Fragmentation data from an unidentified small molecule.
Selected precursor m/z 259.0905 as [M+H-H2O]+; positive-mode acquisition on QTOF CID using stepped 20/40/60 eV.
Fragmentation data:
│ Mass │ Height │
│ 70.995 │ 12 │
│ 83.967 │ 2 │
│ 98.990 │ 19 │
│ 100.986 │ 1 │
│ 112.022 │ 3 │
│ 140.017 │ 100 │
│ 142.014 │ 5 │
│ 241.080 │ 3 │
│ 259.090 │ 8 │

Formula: C14H16N2O2S
Groups: amide; nitrile; thioether; benzene ring
Smiles: CC(Oc1cccc(C#N)c1)C(=O)N1CCSCC1
